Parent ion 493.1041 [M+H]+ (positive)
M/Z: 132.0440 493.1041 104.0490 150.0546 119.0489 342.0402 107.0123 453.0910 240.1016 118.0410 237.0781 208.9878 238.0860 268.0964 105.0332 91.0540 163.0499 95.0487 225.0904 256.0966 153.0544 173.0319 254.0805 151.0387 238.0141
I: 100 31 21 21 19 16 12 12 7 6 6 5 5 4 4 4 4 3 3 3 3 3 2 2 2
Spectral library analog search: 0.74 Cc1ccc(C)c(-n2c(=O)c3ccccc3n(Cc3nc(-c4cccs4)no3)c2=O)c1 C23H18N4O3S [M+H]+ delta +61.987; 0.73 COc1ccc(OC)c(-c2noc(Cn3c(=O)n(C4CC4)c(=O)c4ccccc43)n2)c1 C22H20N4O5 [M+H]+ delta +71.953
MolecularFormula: C23H19F3N2O5S
Exercise: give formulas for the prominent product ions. 342.0402 C15H11F3NO3S+; 150.0546 C8H8NO2+; 132.0440 C8H6NO+; 119.0489 C8H7O+; 104.0490 C7H6N+
To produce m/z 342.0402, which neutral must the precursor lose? C8H9NO2
Notable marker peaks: 105.0332 = benzoyl
Detected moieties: amide; sulfonamide; benzene ring; trifluoromethyl
Inferred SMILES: O=C(Nc1ccc2c(c1)OCCO2)c1ccc(CNS(=O)(=O)c2cccc(C(F)(F)F)c2)cc1
Instrument: Orbitrap ID-X
Which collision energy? NCE 20/45/60 merged
